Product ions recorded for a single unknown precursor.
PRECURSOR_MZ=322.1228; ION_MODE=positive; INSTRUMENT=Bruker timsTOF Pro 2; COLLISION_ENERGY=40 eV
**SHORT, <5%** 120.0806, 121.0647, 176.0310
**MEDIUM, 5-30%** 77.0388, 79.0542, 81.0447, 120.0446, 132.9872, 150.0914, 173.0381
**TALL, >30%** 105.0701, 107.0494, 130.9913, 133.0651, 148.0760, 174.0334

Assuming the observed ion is [M+H]+, M is 322.1228 - 1.0073 = 321.1155 Da.
Accurate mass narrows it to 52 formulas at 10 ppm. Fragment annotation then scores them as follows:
C12H20FN3O4S -1.0 ppm, 99%
C13H13F2N7O +1.7 ppm, 76%
C10H14F3N7O2 -1.8 ppm, 75%
C15H19N3O3S +2.5 ppm, 97%
C9H20N7O2PS +5.7 ppm, 98%
Rather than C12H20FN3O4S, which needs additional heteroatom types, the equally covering C15H19N3O3S is selected (+2.5 ppm, RDBE 8).
Interpretation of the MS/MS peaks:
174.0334 C5H8N3O2S+, loss of C10H12O
150.0914 C9H12NO+, loss of C6H8N2O2S
148.0760 C9H10NO+, loss of C6H10N2O2S
133.0651 C9H9O+, loss of C6H11N3O2S
130.9913 C3H3N2O2S+, loss of C12H17NO
107.0494 C7H7O+, loss of C8H13N3O2S
105.0701 C8H9+, loss of C7H11N3O3S
Spectrum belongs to 4-{[1-(propan-2-yl)-1H-pyrazol-4-yl]sulfonyl}-2,3,4,5-tetrahydro-1,4-benzoxazepine (C15H19N3O3S); structure given as CC(C)n1cc(S(=O)(=O)N2CCOc3ccccc3C2)cn1.
